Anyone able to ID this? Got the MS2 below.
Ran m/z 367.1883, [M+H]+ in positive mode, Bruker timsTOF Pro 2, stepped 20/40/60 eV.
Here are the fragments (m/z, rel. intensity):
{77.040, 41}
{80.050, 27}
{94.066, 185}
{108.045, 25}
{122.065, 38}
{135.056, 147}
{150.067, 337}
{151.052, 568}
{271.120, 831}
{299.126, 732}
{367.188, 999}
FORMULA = C19H22N6O2
SMILES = C1Cc2nnn(C3CCCC3)c2CC1c1nc(-c2ccn(C)c(=O)c2)no1
